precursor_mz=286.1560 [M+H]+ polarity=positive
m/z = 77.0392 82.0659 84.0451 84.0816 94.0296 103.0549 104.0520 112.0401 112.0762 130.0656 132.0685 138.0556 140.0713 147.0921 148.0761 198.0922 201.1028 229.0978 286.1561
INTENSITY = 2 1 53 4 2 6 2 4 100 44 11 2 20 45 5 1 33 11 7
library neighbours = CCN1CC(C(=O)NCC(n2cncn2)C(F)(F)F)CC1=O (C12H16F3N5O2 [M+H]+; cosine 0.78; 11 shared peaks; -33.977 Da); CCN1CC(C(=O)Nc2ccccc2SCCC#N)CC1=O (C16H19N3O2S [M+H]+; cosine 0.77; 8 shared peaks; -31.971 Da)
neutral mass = 285.1477
formula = C16H19N3O2
fragments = 147.0921 C9H11N2+; 112.0762 C6H10NO+; 84.0451 C4H6NO+
smiles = c1(-c2noc(C3CC(=O)N(CC)C3)n2)ccccc1CC
instrument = Bruker timsTOF Pro 2
collision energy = 20/40/60 eV combined
ccs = 175.8
